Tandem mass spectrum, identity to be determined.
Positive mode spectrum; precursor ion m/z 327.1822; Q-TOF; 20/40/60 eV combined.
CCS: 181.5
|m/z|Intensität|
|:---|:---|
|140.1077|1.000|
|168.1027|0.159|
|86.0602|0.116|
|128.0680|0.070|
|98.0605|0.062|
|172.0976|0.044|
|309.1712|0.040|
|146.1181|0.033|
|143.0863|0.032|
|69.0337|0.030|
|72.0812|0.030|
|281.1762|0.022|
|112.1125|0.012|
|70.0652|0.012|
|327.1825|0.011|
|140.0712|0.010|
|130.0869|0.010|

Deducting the [M+H]+ adduct from the precursor gives 327.1822 - 1.0073 = 326.1749 Da.
Formula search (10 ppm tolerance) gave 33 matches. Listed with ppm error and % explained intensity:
C15H23FN4O3 -1.5 ppm, 100%
C9H24FN8O2P +1.6 ppm, 100%
C18H22N4O2 +2.0 ppm, 100%
Coverage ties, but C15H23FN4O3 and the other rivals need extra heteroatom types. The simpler C18H22N4O2 is right (+2.0 ppm; RDBE 10).
Peak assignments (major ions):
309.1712 C18H21N4O+, loss of water (H2O)
168.1027 C9H14NO2+, loss of C9H9N3
140.1077 C8H14NO+, loss of C10H9N3O
98.0605 C5H8NO+, loss of C13H15N3O
86.0602 C4H8NO+, loss of C14H15N3O
Fragment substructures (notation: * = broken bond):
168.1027 *C(=O)C(C(C)C)N1CCCC1=O
140.1077 *C(C(C)C)N1CCCC1=O
86.0602 *N1CCCC1=O
In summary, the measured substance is CC(C)C(C(=O)Nc1ccn(-c2ccccc2)n1)N1CCCC1=O, of composition C18H22N4O2.
